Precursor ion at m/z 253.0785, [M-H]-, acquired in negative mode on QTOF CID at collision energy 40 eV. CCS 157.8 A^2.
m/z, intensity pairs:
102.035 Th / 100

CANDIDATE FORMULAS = C15H11FN2O (+0.9 ppm), C7H18N4O2S2 (-5.3 ppm), C15H14N2S (-7.8 ppm); 19 CHNOPSFCl formulas within 10 ppm
FORMULA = C15H11FN2O
FRAGMENTS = 102.035 C7H4N-
SMILES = Cc1ccc(NC(=O)c2cccc(C#N)c2)cc1F
